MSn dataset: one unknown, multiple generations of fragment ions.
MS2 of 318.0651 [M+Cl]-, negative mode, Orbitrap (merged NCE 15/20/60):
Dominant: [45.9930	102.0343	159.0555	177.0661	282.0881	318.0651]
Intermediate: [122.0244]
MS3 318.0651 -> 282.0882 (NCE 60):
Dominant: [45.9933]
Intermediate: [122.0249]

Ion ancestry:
C15H13ClN3O3- -(ClH)-> C15H12N3O3-
Q: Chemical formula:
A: C15H13N3O3
Q: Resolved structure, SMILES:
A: c1ccc2c(c1)C(=O)N(C)C(c1ccc([N+](=O)[O-])cc1)N2
